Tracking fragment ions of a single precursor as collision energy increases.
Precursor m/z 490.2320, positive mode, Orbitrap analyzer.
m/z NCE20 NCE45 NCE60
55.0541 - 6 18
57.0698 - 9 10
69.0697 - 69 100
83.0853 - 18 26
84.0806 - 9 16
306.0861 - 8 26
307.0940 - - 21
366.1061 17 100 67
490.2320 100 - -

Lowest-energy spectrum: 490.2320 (C26H31F3N3O3+) on top. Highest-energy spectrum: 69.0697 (C5H9+) on top.
1. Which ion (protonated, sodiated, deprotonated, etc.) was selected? [M+H]+
2. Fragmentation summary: 366.1061 C17H15F3N3O3+; 306.0861 C15H11F3N3O+; 83.0853 C6H11+; 69.0697 C5H9+; 55.0541 C4H7+
3. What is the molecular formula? C26H30F3N3O3
4. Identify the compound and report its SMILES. CC1CC(n2c(Nc3ccc(OC(F)(F)F)cc3)nc3cc(CCC(=O)O)ccc32)CC(C)(C)C1
